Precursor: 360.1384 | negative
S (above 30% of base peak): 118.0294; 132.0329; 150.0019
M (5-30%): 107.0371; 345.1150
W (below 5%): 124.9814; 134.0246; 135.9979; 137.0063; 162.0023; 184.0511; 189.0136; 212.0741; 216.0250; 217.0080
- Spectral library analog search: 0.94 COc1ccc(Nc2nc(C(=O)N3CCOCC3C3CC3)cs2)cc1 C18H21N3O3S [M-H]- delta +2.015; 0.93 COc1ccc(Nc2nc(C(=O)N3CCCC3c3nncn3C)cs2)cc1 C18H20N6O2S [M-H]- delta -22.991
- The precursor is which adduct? [M-H]-
- Possible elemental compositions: C18H23N3O3S (-0.9 ppm), C14H27F3NO2PS (+1.3 ppm), C18H26ClF2NS (+3.9 ppm), C20H21F2NO3 (-9.1 ppm), C13H29ClNO6P (+9.9 ppm); 78 CHNOPSFCl formulas within 10 ppm
- Proposed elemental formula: C18H23N3O3S
- Fragmentation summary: 345.1150 C17H19N3O3S-, 150.0019 C7H4NOS-, 107.0371 C6H5NO-
- Which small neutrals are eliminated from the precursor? CH3 (a methyl radical) to 345.1150
- Can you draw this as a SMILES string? COc1ccc(Nc2nc(C(=O)N3CC(C)OCC3(C)C)cs2)cc1
- Instrument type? Bruker timsTOF Pro 2
- Energy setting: 60 eV
- CCS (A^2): 188.5
